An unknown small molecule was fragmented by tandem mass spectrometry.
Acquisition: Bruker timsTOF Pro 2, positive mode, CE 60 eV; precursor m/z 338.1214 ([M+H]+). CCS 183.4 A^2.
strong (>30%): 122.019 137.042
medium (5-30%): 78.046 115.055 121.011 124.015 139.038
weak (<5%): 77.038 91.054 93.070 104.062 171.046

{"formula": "C20H19NO2S", "smiles": "S(C)c1ccc(CN(C)C(=O)c2cc3ccccc3cc2O)cc1", "name": "3-hydroxy-N-methyl-N-{[4-(methylsulfanyl)phenyl]methyl}naphthalene-2-carboxamide"}
